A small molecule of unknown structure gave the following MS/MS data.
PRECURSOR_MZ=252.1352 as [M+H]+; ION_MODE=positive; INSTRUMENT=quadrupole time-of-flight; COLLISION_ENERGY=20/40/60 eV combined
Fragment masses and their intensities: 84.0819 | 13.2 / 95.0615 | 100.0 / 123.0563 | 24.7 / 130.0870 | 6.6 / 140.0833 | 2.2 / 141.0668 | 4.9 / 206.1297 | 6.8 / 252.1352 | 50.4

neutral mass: 251.1270
formula: C12H17N3O3
rdbe: 6
smiles: Cn1cc(CC(=O)NC(CC2CC2)C(=O)O)cn1
